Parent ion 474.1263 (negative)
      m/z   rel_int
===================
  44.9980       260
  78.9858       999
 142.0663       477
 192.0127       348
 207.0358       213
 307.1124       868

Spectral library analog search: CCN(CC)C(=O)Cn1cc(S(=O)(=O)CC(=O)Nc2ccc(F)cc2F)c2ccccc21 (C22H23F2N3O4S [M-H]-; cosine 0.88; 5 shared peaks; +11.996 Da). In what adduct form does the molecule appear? [M-H]-. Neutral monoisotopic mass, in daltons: 475.1333. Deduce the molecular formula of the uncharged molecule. C23H26ClN3O4S. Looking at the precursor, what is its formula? C23H25ClN3O4S-. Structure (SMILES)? CCN(CC)C(=O)Cn1cc(S(=O)(=O)CC(=O)NCc2ccccc2Cl)c2ccccc21. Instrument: Orbitrap ID-X. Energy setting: NCE 30%.
